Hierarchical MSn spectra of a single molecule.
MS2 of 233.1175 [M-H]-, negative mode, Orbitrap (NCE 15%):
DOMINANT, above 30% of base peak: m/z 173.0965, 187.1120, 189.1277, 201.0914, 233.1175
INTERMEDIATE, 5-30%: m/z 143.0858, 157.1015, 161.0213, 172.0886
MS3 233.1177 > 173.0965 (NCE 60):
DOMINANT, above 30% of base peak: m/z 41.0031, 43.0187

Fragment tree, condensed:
C14H17O3- -(C2H4O2)-> C12H13O-
FORMULA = C14H18O3
SMILES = Cc1ccc(C2(C(=O)O)CCOCC2)cc1C
